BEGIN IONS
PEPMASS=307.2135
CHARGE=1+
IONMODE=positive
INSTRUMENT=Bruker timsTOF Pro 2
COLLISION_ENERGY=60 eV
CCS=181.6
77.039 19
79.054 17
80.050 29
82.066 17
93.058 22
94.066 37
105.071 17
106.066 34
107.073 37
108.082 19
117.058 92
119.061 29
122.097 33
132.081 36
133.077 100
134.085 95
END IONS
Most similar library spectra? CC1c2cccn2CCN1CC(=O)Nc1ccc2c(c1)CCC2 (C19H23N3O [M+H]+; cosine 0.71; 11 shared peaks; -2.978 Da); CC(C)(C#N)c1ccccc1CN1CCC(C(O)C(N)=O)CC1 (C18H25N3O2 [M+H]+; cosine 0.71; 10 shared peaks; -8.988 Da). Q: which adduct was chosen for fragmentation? [M+H]+. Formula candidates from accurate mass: C9H26N10S (-0.1 ppm), C16H26N4O2 (+2.1 ppm), C14H31N2O3P (-3.3 ppm), C15H30O6 (+6.5 ppm); 11 CHNOPSFCl formulas within 10 ppm. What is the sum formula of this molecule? C16H26N4O2. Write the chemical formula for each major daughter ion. 134.085 C8H10N2+; 133.077 C8H9N2+; 117.058 C8H7N+. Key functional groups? amide; methoxy; tertiary amine; pyrrolidine; pyrimidine. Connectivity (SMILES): COCC1(C(N)=O)CCCN1Cc1cnc(C(C)(C)C)nc1.
